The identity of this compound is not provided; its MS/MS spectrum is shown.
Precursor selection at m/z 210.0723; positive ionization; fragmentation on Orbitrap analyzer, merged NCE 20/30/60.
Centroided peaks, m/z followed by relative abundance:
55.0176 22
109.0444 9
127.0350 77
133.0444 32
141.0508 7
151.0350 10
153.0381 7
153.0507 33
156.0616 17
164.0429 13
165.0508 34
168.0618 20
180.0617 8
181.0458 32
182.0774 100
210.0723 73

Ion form [M+H-H2O]+; neutral M computed as 210.0723 + 17.0033 = 227.0756.
Candidates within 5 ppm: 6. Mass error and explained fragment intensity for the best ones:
C11H11F2NO2 -0.9 ppm, 100%
C6H17N3O2S2 -2.8 ppm, 72%
C14H10FNO +4.2 ppm, 10%
Unlike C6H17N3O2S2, C11H11F2NO2 can explain m/z 133.0444, namely as C9H6F+.
Consensus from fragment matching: C11H11F2NO2 (-0.9 ppm error, RDBE 6).
Top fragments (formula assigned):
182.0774 C10H10F2N+, loss of carbon monoxide (CO)
165.0508 C10H7F2+, loss of CH3NO
153.0507 C9H7F2+, loss of C2H3NO
133.0444 C9H6F+, loss of C2H4FNO
127.0350 C7H5F2+, loss of C4H5NO
Here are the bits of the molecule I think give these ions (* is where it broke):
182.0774 *C1CNCC1c1ccc(F)cc1F
127.0350 *C(*)c1ccc(F)cc1F
Annotated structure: (3S,4R)-4-(2,4-DIFLUOROPHENYL)PYRROLIDINE-3-CARBOXYLIC ACID (C11H11F2NO2), O=C(O)C1CNCC1c1ccc(F)cc1F
